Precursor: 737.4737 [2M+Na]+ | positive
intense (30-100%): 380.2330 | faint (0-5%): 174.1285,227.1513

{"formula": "C21H31N3O2", "precursor_ion": "C42H62N6NaO4+", "smiles": "CC(=O)N1CCCC(C(=O)N(C)C2CCCN(Cc3ccccc3)C2)C1", "instrument": "Bruker timsTOF Pro 2", "collision_energy": "60 eV", "ccs": "265.8"}
